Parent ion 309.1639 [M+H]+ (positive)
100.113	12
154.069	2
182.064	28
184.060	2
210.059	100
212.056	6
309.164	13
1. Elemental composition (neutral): C16H24N2O2S
2. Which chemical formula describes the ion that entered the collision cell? C16H25N2O2S+
3. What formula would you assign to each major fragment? 210.059 C10H12NO2S+; 182.064 C9H12NOS+; 100.113 C6H14N+
4. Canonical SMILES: O=C(Cn1c2c(sc1=O)CCCCC2)N1CCCCCC1
5. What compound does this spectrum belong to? 3-[2-(azepan-1-yl)-2-oxoethyl]-2H,3H,4H,5H,6H,7H,8H-cyclohepta[d][1,3]thiazol-2-one
6. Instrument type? Bruker timsTOF Pro 2
7. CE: 20 eV
8. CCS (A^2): 172.1
